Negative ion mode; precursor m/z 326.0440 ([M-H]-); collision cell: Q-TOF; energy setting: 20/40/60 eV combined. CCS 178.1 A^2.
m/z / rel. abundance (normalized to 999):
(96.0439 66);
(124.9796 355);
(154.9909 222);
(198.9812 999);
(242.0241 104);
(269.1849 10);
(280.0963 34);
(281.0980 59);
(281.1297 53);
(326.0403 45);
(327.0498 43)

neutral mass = 327.0510
fragments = 242.0241 C10H9ClNO4-, 154.9909 C7H4ClO2-, 124.9796 C6H2ClO-, 96.0439 C5H6NO-
formula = C14H14ClNO6
smiles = O=C(O)CC1CN(C(=O)c2cc(Cl)c3c(c2)OCO3)CCO1
